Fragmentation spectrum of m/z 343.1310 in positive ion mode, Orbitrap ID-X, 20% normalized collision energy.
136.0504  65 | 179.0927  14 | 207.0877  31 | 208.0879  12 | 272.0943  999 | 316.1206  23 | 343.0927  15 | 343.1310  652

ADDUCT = [M+H]+
CANDIDATE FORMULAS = C16H15FN6O2 (-1.0 ppm), C10H23ClN6O3S (-1.1 ppm), C21H17F3O (+1.7 ppm); 39 CHNOPSFCl formulas within 5 ppm
FORMULA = C16H15FN6O2
PRECURSOR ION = C16H16FN6O2+
SMILES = c1(F)ccccc1-c1noc(-c2cncnc2N(C)CC(=O)NC)n1
